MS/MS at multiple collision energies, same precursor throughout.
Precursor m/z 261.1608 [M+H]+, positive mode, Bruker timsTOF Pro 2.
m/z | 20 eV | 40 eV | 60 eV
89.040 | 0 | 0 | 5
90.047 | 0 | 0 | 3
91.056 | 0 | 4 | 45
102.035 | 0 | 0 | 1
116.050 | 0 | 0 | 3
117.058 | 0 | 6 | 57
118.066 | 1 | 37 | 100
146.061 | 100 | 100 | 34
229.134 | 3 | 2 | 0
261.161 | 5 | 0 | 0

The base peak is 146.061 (C9H8NO+) when the collision energy is low and 118.066 (C8H8N+) when it is high.
Q: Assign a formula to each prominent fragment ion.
146.061 C9H8NO+, 118.066 C8H8N+, 117.058 C8H7N+, 91.056 C7H7+
So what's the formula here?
C15H20N2O2
Chemical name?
5-[2-(methoxymethyl)pyrrolidine-1-carbonyl]-2,3-dihydro-1H-indole
Candidate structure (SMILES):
COCC1CCCN1C(=O)c1ccc2c(c1)CCN2
